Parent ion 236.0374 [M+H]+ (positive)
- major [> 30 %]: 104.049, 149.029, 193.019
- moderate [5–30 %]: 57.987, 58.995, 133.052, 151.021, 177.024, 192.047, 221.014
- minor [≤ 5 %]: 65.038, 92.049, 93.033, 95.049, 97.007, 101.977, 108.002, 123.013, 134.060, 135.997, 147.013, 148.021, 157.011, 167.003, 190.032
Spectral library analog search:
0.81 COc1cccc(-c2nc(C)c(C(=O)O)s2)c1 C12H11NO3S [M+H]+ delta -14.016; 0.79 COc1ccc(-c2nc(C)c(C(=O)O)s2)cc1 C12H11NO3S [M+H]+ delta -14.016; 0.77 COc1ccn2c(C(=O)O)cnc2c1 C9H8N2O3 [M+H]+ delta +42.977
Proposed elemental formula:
C11H9NO3S
Main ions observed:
221.014 C10H7NO3S+, 193.019 C9H7NO2S+, 192.047 C10H10NOS+, 177.024 C9H7NOS+, 149.029 C8H7NS+, 148.021 C8H6NS+, 93.033 C6H5O+
double_bond_equivalents:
8
Top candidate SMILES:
c1(OC)ccc(-c2ncc(C(=O)O)s2)cc1
Instrument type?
Orbitrap ID-X
Which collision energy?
NCE 60%
